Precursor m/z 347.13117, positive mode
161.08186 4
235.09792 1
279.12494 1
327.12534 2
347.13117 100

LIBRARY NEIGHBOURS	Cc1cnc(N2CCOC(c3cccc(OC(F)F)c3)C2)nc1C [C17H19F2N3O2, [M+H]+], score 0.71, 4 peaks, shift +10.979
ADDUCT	[M+H]+
FORMULA	C17H16F2N4O2
NAME	2-[3-(difluoromethoxy)phenyl]-4-{7H-pyrrolo[2,3-d]pyrimidin-4-yl}morpholine
SMILES	FC(F)Oc1cccc(C2CN(c3ncnc4[nH]ccc34)CCO2)c1
INSTRUMENT	Orbitrap ID-X
COLLISION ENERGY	NCE 20
